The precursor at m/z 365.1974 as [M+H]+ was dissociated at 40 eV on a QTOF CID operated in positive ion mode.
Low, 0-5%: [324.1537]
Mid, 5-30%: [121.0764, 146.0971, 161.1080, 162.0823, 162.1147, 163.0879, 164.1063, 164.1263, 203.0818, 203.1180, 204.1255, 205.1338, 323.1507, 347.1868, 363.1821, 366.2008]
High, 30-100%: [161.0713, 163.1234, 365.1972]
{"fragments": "323.1507 C18H19N4O2+; 205.1338 C12H17N2O+; 203.0818 C11H11N2O2+; 163.1234 C10H15N2+; 163.0879 C9H11N2O+; 161.1080 C10H13N2+; 161.0713 C9H9N2O+; 121.0764 C7H9N2+", "formula": "C21H24N4O2", "rdbe": "12", "groups": "amide; aniline nitrogen; nitrile; benzene ring; pyridine; pyrrolidine", "smiles": "Cc1[nH]c(=O)c(C#N)c(C)c1CCC(=O)Nc1cccc(N2CCCC2)c1"}
